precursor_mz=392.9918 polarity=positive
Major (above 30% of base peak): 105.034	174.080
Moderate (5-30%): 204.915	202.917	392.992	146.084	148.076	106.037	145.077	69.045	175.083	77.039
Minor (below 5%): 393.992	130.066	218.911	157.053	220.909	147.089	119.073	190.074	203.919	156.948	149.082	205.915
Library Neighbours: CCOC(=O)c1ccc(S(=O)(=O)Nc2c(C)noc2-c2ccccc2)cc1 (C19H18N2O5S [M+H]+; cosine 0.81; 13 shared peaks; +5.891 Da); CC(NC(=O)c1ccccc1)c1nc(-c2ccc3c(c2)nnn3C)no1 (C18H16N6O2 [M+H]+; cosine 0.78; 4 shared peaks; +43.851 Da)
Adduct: [M+H]+
Formula: C16H13BrN2O3S
Smiles: Cc1noc(-c2ccccc2)c1NS(=O)(=O)c1cccc(Br)c1
Instrument: Bruker timsTOF Pro 2
Collision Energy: 20 eV
Ccs: 173.6
